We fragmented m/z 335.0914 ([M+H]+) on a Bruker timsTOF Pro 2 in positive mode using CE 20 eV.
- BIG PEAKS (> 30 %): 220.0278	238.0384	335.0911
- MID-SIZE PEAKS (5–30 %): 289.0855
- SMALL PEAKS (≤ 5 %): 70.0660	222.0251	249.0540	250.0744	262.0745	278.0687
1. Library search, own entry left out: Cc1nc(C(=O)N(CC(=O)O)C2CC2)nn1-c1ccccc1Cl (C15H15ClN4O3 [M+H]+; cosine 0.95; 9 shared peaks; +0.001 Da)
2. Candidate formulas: C10H12F2N6O5 (+1.2 ppm), C15H15ClN4O3 (+2.6 ppm), C21H18S2 (-2.6 ppm); 98 CHNOPSFCl formulas within 10 ppm
3. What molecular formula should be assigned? C15H15ClN4O3
4. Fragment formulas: 289.0855 C14H14ClN4O+, 220.0278 C10H7ClN3O+
5. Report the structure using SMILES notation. Cc1nc(C(=O)N(CC(=O)O)C2CC2)nn1-c1ccc(Cl)cc1
